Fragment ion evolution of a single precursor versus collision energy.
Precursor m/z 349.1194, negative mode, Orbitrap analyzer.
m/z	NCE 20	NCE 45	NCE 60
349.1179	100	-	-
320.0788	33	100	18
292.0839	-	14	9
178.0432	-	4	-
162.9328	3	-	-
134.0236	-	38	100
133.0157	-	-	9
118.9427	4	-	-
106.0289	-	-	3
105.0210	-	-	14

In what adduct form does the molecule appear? [M-H]-
Base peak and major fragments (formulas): 320.0788 C18H12N2O4-; 292.0839 C17H12N2O3-
What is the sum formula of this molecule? C20H18N2O4
Any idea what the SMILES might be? c1(O)c(OCC)cccc1-c1nc2c(c(=O)[nH]1)Cc1cccc(C)c1O2
